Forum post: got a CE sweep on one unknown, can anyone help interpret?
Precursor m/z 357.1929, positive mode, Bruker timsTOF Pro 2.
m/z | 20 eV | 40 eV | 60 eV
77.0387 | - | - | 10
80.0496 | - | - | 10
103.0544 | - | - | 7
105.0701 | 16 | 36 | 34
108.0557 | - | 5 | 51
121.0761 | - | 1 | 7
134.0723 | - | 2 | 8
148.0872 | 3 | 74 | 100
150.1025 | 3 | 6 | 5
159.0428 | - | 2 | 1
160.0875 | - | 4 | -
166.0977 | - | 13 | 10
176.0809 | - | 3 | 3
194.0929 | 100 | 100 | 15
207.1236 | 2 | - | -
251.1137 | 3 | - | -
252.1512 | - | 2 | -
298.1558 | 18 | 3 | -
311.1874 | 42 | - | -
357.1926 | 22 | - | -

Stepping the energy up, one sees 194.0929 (C9H12N3O2+) lose its lead to 148.0872 (C8H10N3+).
- Which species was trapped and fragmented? [M+H]+
- Write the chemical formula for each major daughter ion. 311.1874 C18H23N4O+; 194.0929 C9H12N3O2+; 166.0977 C8H12N3O+; 148.0872 C8H10N3+; 108.0557 C5H6N3+; 105.0701 C8H9+; 80.0496 C5H6N+
- Give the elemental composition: C19H24N4O3
- What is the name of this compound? 1-(1-methyl-1H-pyrazol-4-yl)-5-{methyl[(2-methylphenyl)methyl]carbamoyl}pyrrolidine-2-carboxylic acid
- Please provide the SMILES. Cc1ccccc1CN(C)C(=O)C1CCC(C(=O)O)N1c1cnn(C)c1
